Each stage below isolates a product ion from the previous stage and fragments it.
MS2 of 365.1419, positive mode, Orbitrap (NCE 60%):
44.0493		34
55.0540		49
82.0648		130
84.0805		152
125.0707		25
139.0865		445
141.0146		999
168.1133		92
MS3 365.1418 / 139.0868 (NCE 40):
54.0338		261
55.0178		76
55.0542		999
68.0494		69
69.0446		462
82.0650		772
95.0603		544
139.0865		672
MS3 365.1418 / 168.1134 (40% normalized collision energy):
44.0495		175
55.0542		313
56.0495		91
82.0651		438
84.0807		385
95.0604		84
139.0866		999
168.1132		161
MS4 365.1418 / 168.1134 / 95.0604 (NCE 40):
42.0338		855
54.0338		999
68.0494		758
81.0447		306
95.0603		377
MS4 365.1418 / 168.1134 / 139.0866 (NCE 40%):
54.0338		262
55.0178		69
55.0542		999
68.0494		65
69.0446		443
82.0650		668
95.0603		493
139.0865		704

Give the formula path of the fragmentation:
C17H19F2N4O3+, minus C10H8F2N2O2 gives C7H11N2O+
C17H19F2N4O3+, minus C9H5F2NO2 gives C8H14N3O+, minus C3H7NO gives C5H7N2+
C17H19F2N4O3+, minus C9H5F2NO2 gives C8H14N3O+, minus CH3N gives C7H11N2O+
ADDUCT: [M+H]+
FORMULA: C17H18F2N4O3
SMILES: Cc1noc(C2CCCN(C(=O)CNC(=O)c3ccc(F)c(F)c3)C2)n1
